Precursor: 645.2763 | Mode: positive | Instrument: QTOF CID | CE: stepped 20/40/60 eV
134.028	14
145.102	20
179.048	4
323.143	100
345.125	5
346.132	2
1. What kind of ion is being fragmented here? [2M+H]+
2. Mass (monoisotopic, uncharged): 322.1351
3. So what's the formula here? C16H22N2O3S
4. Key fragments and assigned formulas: 323.143 C16H23N2O3S+; 145.102 C11H13+; 134.028 C4H8NO2S+
5. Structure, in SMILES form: Cc1cccc(C2CCCN2C(=O)CN2CCCS2(=O)=O)c1
